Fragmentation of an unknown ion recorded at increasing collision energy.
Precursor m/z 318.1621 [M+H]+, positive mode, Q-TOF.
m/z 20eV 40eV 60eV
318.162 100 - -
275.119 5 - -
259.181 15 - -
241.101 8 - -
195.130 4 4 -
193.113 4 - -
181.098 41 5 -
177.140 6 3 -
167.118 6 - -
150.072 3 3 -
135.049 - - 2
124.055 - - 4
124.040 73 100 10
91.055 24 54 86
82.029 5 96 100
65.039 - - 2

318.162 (C17H21FN3O2+) rules the low-energy spectrum, and 82.029 (C4H4NO+) rules the high-energy one.
{"fragments": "181.098 C9H13N2O2+, 124.040 C6H6NO2+, 82.029 C4H4NO+", "formula": "C17H20FN3O2", "smiles": "Cc1noc(C)c1C(=O)N1CCCN(c2ccc(F)cc2)CC1"}
